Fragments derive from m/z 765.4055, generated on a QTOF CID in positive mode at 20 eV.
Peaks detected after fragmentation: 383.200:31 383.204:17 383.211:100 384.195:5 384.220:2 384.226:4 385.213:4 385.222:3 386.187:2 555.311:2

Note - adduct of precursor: [2M+H]+
Which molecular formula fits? C21H26N4O3
